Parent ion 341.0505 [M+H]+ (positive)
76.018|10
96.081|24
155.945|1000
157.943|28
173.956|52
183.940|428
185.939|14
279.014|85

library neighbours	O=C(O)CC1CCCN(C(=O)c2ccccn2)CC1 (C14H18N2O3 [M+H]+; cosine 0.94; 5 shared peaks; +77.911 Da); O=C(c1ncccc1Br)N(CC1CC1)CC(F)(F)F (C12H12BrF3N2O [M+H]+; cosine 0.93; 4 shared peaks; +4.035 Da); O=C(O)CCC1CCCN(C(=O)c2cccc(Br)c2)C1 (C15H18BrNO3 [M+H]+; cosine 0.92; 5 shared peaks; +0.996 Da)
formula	C14H17BrN2O3
precursor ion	C14H18BrN2O3+
smiles	O=C(O)CCC1CCCN(C(=O)c2ccc(Br)cn2)C1
instrument	Bruker timsTOF Pro 2
collision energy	40 eV
ccs	166.6
